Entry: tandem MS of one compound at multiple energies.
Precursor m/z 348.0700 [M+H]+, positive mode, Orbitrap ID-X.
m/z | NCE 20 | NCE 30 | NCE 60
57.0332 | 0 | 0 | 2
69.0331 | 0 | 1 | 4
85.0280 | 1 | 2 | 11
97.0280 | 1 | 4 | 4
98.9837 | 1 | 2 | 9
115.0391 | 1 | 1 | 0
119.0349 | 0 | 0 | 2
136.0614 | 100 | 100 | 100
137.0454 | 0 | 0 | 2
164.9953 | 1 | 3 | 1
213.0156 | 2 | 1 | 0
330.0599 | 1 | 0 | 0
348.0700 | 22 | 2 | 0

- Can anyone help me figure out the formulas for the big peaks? 136.0614 C5H6N5+, 85.0280 C4H5O2+
- Determine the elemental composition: C10H14N5O7P
- Class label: Nucleosides, nucleotides, and analogues / Ribonucleoside 3'-phosphates
- SMILES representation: OC1C(OP(=O)(O)O)C(CO)OC1n1cnc2c(N)ncnc21
- What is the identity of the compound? 3'-Adenylic acid
